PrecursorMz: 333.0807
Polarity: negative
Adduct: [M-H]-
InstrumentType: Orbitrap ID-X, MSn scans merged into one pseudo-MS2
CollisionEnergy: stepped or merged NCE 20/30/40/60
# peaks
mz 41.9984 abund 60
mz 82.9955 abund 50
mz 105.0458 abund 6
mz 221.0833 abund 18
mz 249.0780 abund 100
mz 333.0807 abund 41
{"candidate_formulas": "C11H11FN10S (+2.1 ppm), C10H15F5N4OS (-2.1 ppm), C18H14N4OS (-2.6 ppm), C18H20ClO2P (-2.9 ppm), C19H20Cl2O (-3.4 ppm); 44 CHNOPSFCl formulas within 5 ppm", "formula": "C18H14N4OS", "fragments": "249.0780 C14H9N4O-; 221.0833 C13H9N4-; 82.9955 C4H3S-; 41.9984 CNO-", "groups": "amide, benzene ring, thiophene, imidazole, pyrimidine", "smiles": "Cc1c(-c2cccc(NC(=O)c3cccs3)c2)nc2ncccn12"}
